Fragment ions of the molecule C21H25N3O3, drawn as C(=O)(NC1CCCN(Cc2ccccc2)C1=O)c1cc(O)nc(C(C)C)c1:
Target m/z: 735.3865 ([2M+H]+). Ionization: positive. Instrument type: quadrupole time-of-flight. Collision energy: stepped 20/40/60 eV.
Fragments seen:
91.0551 6 C7H7+
160.1128 3 C11H14N+
254.1184 5
350.1872 12 C21H24N3O2+
368.1977 100 C21H26N3O3+
CCS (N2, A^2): 270.4
